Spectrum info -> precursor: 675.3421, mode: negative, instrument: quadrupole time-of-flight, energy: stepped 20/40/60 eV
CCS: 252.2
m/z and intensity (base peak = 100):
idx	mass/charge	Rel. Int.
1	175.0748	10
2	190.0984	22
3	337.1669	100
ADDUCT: [2M-H]-
FORMULA: C19H22N4O2
PRECURSOR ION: C38H43N8O4-
FRAGMENTS: 337.1669 C19H21N4O2-, 190.0984 C10H12N3O-
SMILES: Cc1nc2c(c(C)c1CC(=O)NC(C)c1ccccc1)c(=O)[nH]n2C
